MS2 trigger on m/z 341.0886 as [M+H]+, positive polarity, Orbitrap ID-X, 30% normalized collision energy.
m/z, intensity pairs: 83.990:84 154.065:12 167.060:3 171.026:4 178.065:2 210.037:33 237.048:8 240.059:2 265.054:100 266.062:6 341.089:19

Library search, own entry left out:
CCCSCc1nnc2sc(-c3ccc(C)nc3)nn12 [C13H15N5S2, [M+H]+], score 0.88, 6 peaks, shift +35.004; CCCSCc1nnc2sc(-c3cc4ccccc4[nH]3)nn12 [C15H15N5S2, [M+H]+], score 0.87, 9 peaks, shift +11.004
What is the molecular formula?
C17H16N4S2
Elucidated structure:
CCCSCc1nnc2sc(-c3cccc4ccccc34)nn12
